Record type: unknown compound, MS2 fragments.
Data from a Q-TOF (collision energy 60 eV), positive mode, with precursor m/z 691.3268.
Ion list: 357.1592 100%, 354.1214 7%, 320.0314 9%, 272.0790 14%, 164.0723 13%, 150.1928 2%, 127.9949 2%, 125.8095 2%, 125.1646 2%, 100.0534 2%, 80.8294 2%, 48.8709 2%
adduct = [2M+Na]+
neutral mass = 334.1693
precursor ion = C36H46F2N4NaO6+
formula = C18H23FN2O3
groups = urea, benzene ring
smiles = O=C(NCC1(c2ccc3c(c2)OCCO3)CCCC1)N1CC(F)C1
